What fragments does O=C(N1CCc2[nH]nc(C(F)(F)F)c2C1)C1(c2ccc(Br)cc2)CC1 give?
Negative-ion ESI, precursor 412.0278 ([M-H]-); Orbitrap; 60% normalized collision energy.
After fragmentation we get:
LARGE, > 30 % | 161.033 [C6H4F3N2-]
MEDIUM, 5–30 % | 41.998 [CNO-], 78.918 [Br-], 188.043 [C7H5F3N3-]
SMALL, ≤ 5 % | 93.014, 113.020, 131.024 [C7H3N2O-], 151.031, 216.038
